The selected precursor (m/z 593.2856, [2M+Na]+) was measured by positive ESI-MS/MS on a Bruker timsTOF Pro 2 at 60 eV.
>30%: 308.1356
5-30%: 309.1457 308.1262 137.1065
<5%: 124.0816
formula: C16H19N3O2
name: 2-(3-methoxyphenyl)-5-methyl-4-(3-methylazetidine-1-carbonyl)-1H-imidazole
smiles: COc1cccc(-c2nc(C(=O)N3CC(C)C3)c(C)[nH]2)c1
